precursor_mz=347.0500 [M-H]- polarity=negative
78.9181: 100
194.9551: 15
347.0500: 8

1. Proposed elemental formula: C15H17BrN4O
2. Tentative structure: N12CCC(CC1)C(NC(=O)c1cc(Br)cc3[nH]cnc13)C2
3. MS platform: Orbitrap ID-X
4. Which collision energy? NCE 60
